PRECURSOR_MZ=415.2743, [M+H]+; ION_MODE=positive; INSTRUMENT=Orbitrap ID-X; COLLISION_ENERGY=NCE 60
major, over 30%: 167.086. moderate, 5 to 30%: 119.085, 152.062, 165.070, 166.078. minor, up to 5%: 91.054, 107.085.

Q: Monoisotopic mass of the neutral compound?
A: 414.2671
Q: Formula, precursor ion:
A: C28H35N2O+
Q: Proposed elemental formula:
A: C28H34N2O
Q: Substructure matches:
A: tertiary amine, benzene ring, piperazine
Q: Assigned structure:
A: C1CN(CCCc2ccccc2)CCN1CCOC(c1ccccc1)c1ccccc1
